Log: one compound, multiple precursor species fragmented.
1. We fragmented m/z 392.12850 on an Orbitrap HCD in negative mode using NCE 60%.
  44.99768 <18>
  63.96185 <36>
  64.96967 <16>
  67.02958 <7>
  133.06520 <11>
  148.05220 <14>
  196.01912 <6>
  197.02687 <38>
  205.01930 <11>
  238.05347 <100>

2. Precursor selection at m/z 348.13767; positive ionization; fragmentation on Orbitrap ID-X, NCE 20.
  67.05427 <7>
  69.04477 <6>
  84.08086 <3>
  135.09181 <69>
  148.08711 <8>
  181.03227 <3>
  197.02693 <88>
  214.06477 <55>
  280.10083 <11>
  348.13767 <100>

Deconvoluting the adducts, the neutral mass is 347.1303 from 392.12850 as [M+HCOO]-, 347.1304 from 348.13767 as [M+H]+.
Elemental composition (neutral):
C17H21N3O3S
Exercise: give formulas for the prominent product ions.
from the [M+HCOO]- precursor, 238.05347 C11H12NO3S-, 197.02687 C9H9O3S-, 133.06520 C9H9O-, 64.96967 HO2S-, 63.96185 O2S-
SMILES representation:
CC1Cc2cc(S(=O)(=O)NC3CC(Cn4cccn4)C3)ccc2O1
